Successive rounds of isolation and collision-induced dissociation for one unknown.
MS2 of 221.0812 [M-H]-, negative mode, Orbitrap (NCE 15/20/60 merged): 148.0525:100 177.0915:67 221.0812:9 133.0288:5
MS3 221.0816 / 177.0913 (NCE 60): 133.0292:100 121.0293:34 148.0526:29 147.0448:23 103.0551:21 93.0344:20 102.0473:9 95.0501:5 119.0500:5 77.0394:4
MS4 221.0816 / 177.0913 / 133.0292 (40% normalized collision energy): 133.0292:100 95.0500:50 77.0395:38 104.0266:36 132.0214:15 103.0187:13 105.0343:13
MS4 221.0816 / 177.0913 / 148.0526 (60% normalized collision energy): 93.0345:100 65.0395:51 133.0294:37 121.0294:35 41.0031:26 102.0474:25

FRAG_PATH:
C12H13O4-, minus CO2 gives C11H13O2-, minus C3H8 gives C8H5O2-
C12H13O4-, minus CO2 gives C11H13O2-, minus C2H5 gives C9H8O2-
Based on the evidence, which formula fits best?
C12H14O4
Output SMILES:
CCOc1ccc2c(c1)CC(C(=O)O)CO2
Compound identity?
6-ethoxy-3,4-dihydro-2H-1-benzopyran-3-carboxylic acid
